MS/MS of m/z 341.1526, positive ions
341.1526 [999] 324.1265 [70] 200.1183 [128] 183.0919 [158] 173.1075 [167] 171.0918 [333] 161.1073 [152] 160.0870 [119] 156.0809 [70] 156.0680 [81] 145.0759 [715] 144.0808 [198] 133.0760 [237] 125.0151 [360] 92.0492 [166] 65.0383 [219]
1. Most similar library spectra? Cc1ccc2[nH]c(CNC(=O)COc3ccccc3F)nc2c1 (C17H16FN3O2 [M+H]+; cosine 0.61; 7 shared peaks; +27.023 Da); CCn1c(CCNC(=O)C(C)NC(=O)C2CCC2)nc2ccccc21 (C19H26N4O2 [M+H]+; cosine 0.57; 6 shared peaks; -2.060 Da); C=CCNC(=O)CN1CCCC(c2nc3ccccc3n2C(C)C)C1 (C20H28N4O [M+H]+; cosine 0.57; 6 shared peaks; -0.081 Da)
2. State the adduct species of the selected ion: [M+H]+
3. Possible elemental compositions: C19H21ClN4 (-0.4 ppm), C15H22FN4O2P (-3.3 ppm), C22H19F3 (+4.2 ppm); 31 CHNOPSFCl formulas within 5 ppm
4. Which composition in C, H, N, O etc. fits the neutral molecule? C19H21ClN4
5. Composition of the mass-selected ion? C19H22ClN4+
6. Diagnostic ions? 125.0151 = chlorobenzyl
7. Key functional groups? secondary amine; aniline nitrogen; benzene ring; piperidine; aryl chloride
8. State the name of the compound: Liproxstatin-1
9. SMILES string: Clc1cccc(CN=C2Nc3ccccc3NC23CCNCC3)c1
10. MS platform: Orbitrap ID-X, MSn scans merged into one pseudo-MS2
11. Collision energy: merged NCE 20/40/45/60
